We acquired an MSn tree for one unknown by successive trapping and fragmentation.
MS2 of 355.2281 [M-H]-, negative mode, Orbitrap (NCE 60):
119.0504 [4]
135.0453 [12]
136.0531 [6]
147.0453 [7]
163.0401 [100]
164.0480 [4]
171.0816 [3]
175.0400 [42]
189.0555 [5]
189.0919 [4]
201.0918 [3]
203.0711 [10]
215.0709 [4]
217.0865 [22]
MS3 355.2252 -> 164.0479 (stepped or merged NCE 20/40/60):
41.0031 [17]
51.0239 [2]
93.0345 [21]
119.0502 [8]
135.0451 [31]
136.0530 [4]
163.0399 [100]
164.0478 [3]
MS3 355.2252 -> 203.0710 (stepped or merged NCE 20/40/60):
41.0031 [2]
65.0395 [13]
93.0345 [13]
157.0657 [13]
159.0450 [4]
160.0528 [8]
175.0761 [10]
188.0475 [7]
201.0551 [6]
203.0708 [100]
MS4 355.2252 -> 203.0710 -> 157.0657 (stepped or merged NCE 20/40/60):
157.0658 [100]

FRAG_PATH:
C23H31O3- -(C14H23)-> C9H8O3-
C23H31O3- -(C11H20)-> C12H11O3- -(CH2O2)-> C11H9O-
{"formula": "C23H32O3", "class": "Sesquiterpenoids", "name": "Ilicicolin B", "smiles": "CC(C)=CCCC(C)=CCCC(C)=CCc1c(O)cc(C)c(C=O)c1O"}
